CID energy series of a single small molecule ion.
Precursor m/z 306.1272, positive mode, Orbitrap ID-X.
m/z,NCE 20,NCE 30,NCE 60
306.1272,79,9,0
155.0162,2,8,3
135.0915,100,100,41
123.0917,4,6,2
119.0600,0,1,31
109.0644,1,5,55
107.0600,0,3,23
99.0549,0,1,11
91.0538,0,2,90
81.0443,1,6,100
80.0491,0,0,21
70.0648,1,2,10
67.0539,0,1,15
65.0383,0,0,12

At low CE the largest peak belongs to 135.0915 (C8H11N2+); by high CE, 81.0443 (C4H5N2+) is largest.
PRECURSOR_TYPE: [M+H]+. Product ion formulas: 135.0915 C8H11N2+; 119.0600 C7H7N2+; 107.0600 C6H7N2+; 91.0538 C7H7+; 81.0443 C4H5N2+; 80.0491 C5H6N+; 67.0539 C5H7+; 65.0383 C5H5+. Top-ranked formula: C15H19N3O2S. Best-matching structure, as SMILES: Cc1cccc(S(=O)(=O)N2CCCCC2c2ccn[nH]2)c1.
